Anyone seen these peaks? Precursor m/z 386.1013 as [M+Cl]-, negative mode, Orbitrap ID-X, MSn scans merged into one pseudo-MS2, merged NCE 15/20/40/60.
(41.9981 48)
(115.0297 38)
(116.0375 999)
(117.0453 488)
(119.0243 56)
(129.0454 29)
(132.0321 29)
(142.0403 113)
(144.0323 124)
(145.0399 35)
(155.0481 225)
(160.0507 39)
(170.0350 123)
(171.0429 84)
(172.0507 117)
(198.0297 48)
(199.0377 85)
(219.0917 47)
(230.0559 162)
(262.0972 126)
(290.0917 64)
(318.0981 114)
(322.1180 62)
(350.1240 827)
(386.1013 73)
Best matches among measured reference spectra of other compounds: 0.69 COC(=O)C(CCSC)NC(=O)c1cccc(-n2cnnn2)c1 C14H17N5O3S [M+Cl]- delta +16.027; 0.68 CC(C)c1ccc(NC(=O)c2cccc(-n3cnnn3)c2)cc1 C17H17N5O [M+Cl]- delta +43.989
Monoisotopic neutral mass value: 351.1331
Which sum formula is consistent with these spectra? C18H17N5O3
Fragmentation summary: 350.1240 C18H16N5O3-; 318.0981 C17H12N5O2-; 41.9981 CNO-
Any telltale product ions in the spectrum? 41.9981 = cyanate
Structural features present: ester, amide, methoxy, benzene ring
Identify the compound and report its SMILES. COC(=O)C(Cc1ccccc1)NC(=O)c1cccc(-n2cnnn2)c1
